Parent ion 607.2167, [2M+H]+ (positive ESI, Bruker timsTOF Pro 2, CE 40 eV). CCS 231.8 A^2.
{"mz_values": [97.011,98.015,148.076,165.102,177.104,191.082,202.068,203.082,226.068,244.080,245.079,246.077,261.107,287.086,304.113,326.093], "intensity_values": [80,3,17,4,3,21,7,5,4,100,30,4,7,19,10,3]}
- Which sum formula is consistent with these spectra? C15H17N3O2S
- Compound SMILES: CC(=O)Nc1cccc(CNC(=O)NCc2cccs2)c1
